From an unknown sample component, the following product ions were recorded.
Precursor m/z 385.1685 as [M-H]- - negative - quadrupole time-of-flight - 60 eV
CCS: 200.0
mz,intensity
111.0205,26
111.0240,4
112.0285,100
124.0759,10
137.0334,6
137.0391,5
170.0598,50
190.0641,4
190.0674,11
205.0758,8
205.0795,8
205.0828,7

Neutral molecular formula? C20H23FN4O3. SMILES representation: COCc1cc(N2CCC(C3(C)NC(=O)NC3=O)CC2)c2cc(F)ccc2n1. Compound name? 5-{1-[6-fluoro-2-(methoxymethyl)quinolin-4-yl]piperidin-4-yl}-5-methylimidazolidine-2,4-dione.
